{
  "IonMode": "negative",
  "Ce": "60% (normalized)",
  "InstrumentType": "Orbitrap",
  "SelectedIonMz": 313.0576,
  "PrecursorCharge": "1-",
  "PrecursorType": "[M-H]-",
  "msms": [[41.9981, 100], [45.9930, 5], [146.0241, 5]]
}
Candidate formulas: C14H10N4O5 (-0.8 ppm), C17H15ClN2S (+1.4 ppm), C7H15F4N2O5P (-1.9 ppm), C8H19N4O3PS2 (+4.0 ppm); 35 CHNOPSFCl formulas within 5 ppm. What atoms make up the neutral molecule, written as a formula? C14H10N4O5. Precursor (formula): C14H9N4O5-. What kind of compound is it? Organoheterocyclic compounds > Azolidines > Imidazolidines. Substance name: dantrolene. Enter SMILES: N1C(=O)CN(N=Cc2ccc(-c3ccc([N+](=O)[O-])cc3)o2)C1=O.
